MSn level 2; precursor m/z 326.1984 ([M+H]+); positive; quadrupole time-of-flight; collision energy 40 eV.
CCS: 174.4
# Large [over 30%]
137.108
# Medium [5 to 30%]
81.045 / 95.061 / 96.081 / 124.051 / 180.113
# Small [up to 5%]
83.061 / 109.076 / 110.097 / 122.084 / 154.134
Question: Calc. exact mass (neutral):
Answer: 325.1903
Question: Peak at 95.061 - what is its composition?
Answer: C5H7N2+
Question: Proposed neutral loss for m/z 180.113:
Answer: C9H10N2
Question: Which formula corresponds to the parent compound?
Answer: C18H23N5O
Question: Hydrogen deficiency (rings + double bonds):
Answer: 10
Question: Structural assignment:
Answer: CC(C)Cn1ccnc1CNC(=O)NCCc1cccc(C#N)c1
